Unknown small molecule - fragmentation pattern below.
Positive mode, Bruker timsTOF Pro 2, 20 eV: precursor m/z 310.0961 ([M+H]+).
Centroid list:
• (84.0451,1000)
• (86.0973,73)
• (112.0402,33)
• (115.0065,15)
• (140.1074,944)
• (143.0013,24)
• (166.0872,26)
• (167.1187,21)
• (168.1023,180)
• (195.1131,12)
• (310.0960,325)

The [M+H]+ assignment implies a neutral mass of 310.0961 - 1.0073 = 309.0888 Da.
Taking C14H16ClN3O3 from the 51 candidates at 10 ppm (+2.6 ppm error, RDBE 8).
Fragments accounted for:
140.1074 C8H14NO+, loss of C6H3ClN2O2
86.0973 C5H12N+, loss of C9H5ClN2O3
84.0451 C4H6NO+, loss of C10H11ClN2O2
Product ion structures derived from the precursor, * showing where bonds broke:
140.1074 *C1CC(=O)N(CC(C)C)C1
86.0973 *CN(*)CC(C)C
84.0451 *C1CC(=O)N(*)C1
Annotated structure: 4-[3-(5-chlorofuran-2-yl)-1,2,4-oxadiazol-5-yl]-1-(2-methylpropyl)pyrrolidin-2-one (C14H16ClN3O3), CC(C)CN1CC(c2nc(-c3ccc(Cl)o3)no2)CC1=O
